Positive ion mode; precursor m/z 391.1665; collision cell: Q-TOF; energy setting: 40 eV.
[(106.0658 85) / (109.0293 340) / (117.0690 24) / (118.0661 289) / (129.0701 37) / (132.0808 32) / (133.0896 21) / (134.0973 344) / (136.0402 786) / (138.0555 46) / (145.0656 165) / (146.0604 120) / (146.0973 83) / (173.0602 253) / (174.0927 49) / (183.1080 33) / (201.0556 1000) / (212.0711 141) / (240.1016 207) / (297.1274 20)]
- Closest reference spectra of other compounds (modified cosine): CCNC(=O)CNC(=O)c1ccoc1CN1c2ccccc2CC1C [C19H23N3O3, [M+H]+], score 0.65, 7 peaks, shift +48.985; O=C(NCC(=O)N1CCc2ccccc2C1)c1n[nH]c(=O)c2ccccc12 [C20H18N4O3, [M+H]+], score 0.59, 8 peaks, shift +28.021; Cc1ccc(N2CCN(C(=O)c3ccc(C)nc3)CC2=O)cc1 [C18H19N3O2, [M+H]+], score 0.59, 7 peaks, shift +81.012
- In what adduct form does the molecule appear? [M+H]+
- Formula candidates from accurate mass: C16H28ClN4O3P (+1.2 ppm), C14H29Cl2FN4O3 (-2.2 ppm), C23H22N2O4 (+3.2 ppm), C20H32ClFS2 (-6.6 ppm); 122 CHNOPSFCl formulas within 10 ppm
- Give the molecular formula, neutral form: C23H22N2O4
- Can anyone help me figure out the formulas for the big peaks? 201.0556 C12H9O3+; 136.0402 C7H6NO2+; 134.0973 C9H12N+; 118.0661 C8H8N+; 109.0293 C6H5O2+
- Rings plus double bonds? 14
- Which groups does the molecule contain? amide, benzene ring, furan
- Propose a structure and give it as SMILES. O=C(NCC(=O)N1CCCc2ccccc21)c1occc1COc1ccccc1
